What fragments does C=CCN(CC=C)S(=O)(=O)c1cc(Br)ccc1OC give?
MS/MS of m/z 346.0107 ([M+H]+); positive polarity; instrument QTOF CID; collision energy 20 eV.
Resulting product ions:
248.922 | 100.0; 225.999 | 34.0; 156.965 | 17.6; 146.074 | 76.6; 96.081 | 21.3; 81.070 | 33.6
Ion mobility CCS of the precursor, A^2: 160.5
